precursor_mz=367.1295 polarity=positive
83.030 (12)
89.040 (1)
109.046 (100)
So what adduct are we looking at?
[M+H]+
Formulas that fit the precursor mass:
C18H20F2N2O2S (+2.4 ppm), C14H27N2O3PS2 (+5.9 ppm), C14H16F2N8S (+9.7 ppm); 118 CHNOPSFCl formulas within 10 ppm
Proposed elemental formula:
C18H20F2N2O2S
Q: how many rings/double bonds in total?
9
Translate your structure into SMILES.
O=S(=O)(NC1CCN(Cc2ccc(F)cc2)CC1)c1ccc(F)cc1
Which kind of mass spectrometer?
Bruker timsTOF Pro 2
Energy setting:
60 eV
CCS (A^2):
181.8
